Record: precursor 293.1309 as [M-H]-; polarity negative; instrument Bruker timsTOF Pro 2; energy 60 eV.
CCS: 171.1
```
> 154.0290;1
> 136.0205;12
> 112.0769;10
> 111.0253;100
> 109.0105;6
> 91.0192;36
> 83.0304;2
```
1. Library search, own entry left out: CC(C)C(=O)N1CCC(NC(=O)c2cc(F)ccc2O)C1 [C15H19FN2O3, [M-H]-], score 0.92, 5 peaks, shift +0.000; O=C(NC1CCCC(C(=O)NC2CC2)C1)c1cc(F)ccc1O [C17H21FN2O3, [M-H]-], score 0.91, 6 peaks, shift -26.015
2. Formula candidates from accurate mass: C15H19FN2O3 (+0.7 ppm), C18H18N2O2 (+4.6 ppm), C8H16F2N8O2 (+5.9 ppm), C13H19ClN6 (+7.5 ppm), C13H18F4N2O (+9.0 ppm); 26 CHNOPSFCl formulas within 10 ppm
3. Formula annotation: C15H19FN2O3
4. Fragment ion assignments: 136.0205 C7H3FNO-; 111.0253 C6H4FO-; 91.0192 C6H3O-
5. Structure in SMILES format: O=C(NCCNC(=O)C1CCCC1)c1cc(F)ccc1O
6. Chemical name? N-[2-(cyclopentylformamido)ethyl]-5-fluoro-2-hydroxybenzamide
